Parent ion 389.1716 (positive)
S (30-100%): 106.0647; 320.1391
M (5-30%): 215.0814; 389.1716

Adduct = [M+H]+
Candidate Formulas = C16H21ClN10 (+1.0 ppm), C21H20N6O2 (-1.2 ppm), C16H28F4N2S2 (+3.4 ppm), C10H22F6N6O3 (-3.7 ppm); 59 CHNOPSFCl formulas within 5 ppm
Formula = C21H20N6O2
Precursor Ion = C21H21N6O2+
Smiles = C(CC(=O)Nc1ccc(Cn2cncn2)cc1)Cc1nc(=O)c2ccccc2[nH]1
Instrument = Orbitrap ID-X
Collision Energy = 15% (normalized)
